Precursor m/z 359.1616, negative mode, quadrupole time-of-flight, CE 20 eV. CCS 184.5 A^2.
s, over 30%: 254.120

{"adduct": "[M+HCOO]-", "candidate_formulas": "C11H22N8OS (-1.1 ppm), C18H22N2O3 (+1.1 ppm), C13H22F4N2O2 (+5.3 ppm), C11H19FN8O2 (+6.0 ppm); 36 CHNOPSFCl formulas within 10 ppm", "formula": "C18H22N2O3", "fragments": "254.120 C16H16NO2-", "smiles": "NC(=O)CC1(O)CCCN(C(=O)c2ccc3c(c2)CCC=C3)C1"}
